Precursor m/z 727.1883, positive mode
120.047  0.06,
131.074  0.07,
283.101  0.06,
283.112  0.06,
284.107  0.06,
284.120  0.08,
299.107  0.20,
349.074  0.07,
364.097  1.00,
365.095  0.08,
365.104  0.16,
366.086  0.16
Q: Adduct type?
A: [2M+H]+
Q: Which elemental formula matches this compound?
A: C16H17N3O5S
Q: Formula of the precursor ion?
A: C32H35N6O10S2+
Q: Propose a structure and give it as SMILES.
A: NS(=O)(=O)c1ccc2c(c1)CCN2CCOc1ccccc1[N+](=O)[O-]
Q: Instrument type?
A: Bruker timsTOF Pro 2
Q: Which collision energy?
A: stepped 20/40/60 eV
